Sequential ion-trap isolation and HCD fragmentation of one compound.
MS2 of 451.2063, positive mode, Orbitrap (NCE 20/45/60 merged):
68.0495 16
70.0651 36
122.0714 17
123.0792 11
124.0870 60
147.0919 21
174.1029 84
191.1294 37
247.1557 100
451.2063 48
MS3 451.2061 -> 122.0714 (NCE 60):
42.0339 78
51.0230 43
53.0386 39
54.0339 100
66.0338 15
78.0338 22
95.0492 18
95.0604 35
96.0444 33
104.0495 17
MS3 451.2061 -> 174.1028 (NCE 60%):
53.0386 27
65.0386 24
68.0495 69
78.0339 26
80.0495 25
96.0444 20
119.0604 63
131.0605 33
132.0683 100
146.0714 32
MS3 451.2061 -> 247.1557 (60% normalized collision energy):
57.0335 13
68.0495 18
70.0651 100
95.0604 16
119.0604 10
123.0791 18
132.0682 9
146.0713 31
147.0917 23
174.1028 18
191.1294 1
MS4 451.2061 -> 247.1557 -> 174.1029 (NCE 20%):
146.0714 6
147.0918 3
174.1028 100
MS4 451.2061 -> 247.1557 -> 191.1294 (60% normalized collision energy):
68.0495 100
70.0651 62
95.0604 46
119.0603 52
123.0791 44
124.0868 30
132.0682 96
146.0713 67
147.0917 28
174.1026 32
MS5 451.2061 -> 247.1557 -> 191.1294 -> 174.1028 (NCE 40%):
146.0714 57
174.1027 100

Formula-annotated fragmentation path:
C21H26F3N6O2+ -(C15H18F3N3O2)-> C6H8N3+
C21H26F3N6O2+ -(C11H14F3N3O2)-> C10H12N3+
C21H26F3N6O2+ -(C8H7F3N2O)-> C13H19N4O+ -(C3H7NO)-> C10H12N3+
C21H26F3N6O2+ -(C8H7F3N2O)-> C13H19N4O+ -(C3H4O)-> C10H15N4+ -(H3N)-> C10H12N3+
{"adduct": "[M+H]+", "formula": "C21H25F3N6O2", "name": "Leniolisib", "smiles": "CCC(=O)N1CCC(Nc2ncnc3c2CN(c2cnc(OC)c(C(F)(F)F)c2)CC3)C1"}
